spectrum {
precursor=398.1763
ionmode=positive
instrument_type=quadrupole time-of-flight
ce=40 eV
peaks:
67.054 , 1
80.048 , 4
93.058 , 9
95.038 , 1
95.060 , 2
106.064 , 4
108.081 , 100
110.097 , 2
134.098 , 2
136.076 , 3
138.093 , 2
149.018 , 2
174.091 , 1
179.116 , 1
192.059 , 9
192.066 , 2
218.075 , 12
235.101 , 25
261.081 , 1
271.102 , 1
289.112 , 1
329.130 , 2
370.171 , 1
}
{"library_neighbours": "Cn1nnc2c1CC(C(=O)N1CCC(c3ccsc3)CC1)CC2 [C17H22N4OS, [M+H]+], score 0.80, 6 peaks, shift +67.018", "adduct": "[M+H]+", "candidate_formulas": "C15H26ClF2N5O3 (-0.5 ppm), C19H23N7OS (+1.4 ppm), C12H26F3N3O8 (+4.6 ppm), C16H27N7OS2 (-7.1 ppm), C10H24ClF4N9O (-9.6 ppm); 98 CHNOPSFCl formulas within 10 ppm", "formula": "C19H23N7OS", "fragments": "235.101 C11H15N4S+; 218.075 C11H12N3S+; 108.081 C7H10N+", "smiles": "Cc1cc2c(N3CCN(C(=O)C4CCc5nnn(C)c5C4)CC3)ncnc2s1"}
